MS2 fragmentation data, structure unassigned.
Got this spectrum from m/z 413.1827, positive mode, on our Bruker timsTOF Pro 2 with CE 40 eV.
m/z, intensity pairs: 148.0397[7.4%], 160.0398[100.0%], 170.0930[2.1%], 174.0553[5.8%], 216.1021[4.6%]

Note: [M+H]+ assumed; M = 413.1827 - 1.0073 = 412.1754 Da.
134 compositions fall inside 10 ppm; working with C21H24N4O5 (+1.8 ppm; RDBE 12).
Major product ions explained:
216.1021 C13H14NO2+, loss of C8H11N3O3
174.0553 C10H8NO2+, loss of C11H17N3O3
160.0398 C9H6NO2+, loss of C12H19N3O3
148.0397 C8H6NO2+, loss of C13H19N3O3
Identified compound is 8-[2-(1,3-dioxo-2,3-dihydro-1H-isoindol-2-yl)-4-methylpentanoyl]-1,3,8-triazaspiro[4.5]decane-2,4-dione; C21H24N4O5; CC(C)CC(C(=O)N1CCC2(CC1)NC(=O)NC2=O)N1C(=O)c2ccccc2C1=O
